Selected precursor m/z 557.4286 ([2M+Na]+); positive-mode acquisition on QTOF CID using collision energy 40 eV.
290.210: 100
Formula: C16H29NO2
Rdbe: 3
